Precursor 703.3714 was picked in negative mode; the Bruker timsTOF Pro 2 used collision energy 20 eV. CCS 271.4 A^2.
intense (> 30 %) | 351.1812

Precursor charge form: [2M-H]-. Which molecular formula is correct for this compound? C20H24N4O2. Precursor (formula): C40H47N8O4-.
